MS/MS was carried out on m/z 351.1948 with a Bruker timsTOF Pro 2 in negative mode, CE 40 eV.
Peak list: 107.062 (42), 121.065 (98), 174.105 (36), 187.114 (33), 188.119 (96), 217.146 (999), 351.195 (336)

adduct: [M-H]-
formula: C19H24N6O
smiles: O=C(c1cnn(C2CC2)c1)N1CC(c2nc(C3CC3)n[nH]2)C(C2CC2)C1
